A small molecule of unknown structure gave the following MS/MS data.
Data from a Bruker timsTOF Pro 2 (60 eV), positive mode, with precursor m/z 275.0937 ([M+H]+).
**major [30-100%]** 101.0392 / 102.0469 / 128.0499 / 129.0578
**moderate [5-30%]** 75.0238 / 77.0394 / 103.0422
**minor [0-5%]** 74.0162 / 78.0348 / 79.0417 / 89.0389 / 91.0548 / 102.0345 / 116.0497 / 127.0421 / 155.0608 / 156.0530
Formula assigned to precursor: C16H11N4O+. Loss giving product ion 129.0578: C7H4N3O. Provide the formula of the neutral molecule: C16H10N4O. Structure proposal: n1ccc2c(-c3nc(-c4ccccn4)no3)cccc2c1.
